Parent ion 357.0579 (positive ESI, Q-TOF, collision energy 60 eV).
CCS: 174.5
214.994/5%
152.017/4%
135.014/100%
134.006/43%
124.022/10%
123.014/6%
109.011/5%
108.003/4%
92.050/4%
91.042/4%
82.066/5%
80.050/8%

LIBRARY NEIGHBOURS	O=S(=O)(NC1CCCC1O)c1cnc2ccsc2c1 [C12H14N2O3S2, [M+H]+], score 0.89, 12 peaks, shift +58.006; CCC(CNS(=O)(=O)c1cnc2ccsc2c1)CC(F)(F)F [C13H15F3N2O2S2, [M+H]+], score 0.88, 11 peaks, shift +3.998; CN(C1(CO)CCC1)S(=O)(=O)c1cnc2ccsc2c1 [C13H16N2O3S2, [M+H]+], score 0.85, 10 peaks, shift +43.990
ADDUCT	[M+H]+
CANDIDATE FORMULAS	C13H16Cl2F2N2O3 (+0.1 ppm), C14H16N2O5S2 (+1.6 ppm), C20H11F3OS (+6.6 ppm); 153 CHNOPSFCl formulas within 10 ppm
FORMULA	C14H16N2O5S2
FRAGMENTS	135.014 C7H5NS+, 134.006 C7H4NS+, 80.050 C5H6N+
GROUPS	carboxylic acid; methoxy; sulfonamide; pyridine; pyrrolidine; thiophene
SMILES	COCC1(C(=O)O)CCCN1S(=O)(=O)c1cnc2ccsc2c1
